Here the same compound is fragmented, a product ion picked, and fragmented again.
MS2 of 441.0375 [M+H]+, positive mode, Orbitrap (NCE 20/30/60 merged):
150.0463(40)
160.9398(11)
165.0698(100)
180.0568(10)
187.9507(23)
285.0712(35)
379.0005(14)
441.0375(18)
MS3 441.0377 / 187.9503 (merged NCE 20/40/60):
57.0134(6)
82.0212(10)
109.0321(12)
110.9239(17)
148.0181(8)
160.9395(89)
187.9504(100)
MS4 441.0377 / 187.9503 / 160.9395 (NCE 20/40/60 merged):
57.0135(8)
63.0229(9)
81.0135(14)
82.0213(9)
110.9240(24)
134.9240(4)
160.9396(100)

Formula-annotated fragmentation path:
C17H16BrF2N4O3+, minus C11H12FN3O3 gives C6H4BrFN+, minus CHN gives C5H3BrF+
- From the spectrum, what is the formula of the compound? C17H15BrF2N4O3
- Chemical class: Benzoic acids and derivatives
- Molecular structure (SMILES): Cn1cnc2c(F)c(Nc3ccc(Br)cc3F)c(C(=O)NOCCO)cc21
- What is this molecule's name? Binimetinib
